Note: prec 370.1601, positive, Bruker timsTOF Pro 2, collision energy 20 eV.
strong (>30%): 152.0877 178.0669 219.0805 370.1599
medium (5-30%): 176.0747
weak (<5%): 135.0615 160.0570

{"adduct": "[M+H]+", "formula": "C17H24FN3O3S", "smiles": "CS(=O)(=O)N1CCC(CNC(=O)N2CCc3cc(F)ccc3C2)CC1"}
